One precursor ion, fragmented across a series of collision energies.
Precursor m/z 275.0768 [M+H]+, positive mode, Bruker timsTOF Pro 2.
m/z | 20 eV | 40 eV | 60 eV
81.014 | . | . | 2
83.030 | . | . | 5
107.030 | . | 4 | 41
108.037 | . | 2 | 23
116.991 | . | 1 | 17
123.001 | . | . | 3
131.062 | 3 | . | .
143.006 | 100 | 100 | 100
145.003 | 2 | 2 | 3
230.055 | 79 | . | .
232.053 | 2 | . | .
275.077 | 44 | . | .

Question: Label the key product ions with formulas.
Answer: 230.055 C11H11ClF2N+, 108.037 C7H5F+
Question: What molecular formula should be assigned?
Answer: C12H13ClF2N2O
Question: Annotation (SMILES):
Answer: NC(=O)C1CC(F)CN1Cc1ccc(Cl)c(F)c1
